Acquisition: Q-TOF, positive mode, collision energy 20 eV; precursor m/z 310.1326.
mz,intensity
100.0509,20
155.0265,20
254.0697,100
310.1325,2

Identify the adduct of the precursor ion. [M+H]+. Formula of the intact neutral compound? C15H20ClN3O2. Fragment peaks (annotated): 254.0697 C11H13ClN3O2+; 155.0265 C8H8ClO+; 100.0509 C3H6N3O+. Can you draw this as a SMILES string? Cc1nn(C(C)(C)C)c(=O)n1CCOc1cccc(Cl)c1.
